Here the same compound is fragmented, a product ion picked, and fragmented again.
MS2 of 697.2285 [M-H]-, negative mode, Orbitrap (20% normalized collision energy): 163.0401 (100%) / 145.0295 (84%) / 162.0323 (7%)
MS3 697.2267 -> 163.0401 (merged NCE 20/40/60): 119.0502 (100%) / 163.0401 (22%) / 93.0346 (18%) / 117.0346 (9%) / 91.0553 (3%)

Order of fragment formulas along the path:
C39H37O12- -(C30H30O9)-> C9H7O3-
Q: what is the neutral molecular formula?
C39H38O12
State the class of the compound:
Lignans, neolignans and related compounds
Compound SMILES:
COc1cc(C(O)C(COC(=O)C=Cc2ccc(O)cc2)Oc2c(OC)cc(C=CCOC(=O)C=Cc3ccc(O)cc3)cc2OC)ccc1O
Name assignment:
Dadahol A
